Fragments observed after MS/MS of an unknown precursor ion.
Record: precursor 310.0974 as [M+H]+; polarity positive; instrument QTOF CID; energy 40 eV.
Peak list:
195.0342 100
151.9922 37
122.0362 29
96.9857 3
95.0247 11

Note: [M+H]+ assumed; M = 310.0974 - 1.0073 = 309.0901 Da.
formula_candidates=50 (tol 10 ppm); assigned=C12H15N5O3S; error=+1.8 ppm; rdbe=8
The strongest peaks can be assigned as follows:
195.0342 C7H7N4OS+, loss of C5H9NO2
151.9922 C5H2N3OS+, loss of C7H14N2O2
The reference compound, CN(CC(=O)N1CCOCC1)c1nnc(-c2ccon2)s1, has the formula C12H15N5O3S.
